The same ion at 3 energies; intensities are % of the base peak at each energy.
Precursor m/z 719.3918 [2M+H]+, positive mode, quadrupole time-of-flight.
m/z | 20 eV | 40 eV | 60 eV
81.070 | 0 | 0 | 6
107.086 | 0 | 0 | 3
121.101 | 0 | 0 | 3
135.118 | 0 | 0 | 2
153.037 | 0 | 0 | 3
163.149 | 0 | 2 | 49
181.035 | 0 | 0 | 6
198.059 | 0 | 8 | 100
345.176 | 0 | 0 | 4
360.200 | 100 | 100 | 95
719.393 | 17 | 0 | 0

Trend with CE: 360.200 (C21H30NO2S+) dominant early, 198.059 (C9H12NO2S+) dominant late.
{"fragments": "360.200 C21H30NO2S+; 198.059 C9H12NO2S+; 163.149 C12H19+", "formula": "C21H29NO2S", "smiles": "CC(NC(=O)Cc1ccc(S(C)=O)cc1)C12CC3CC(CC(C3)C1)C2"}
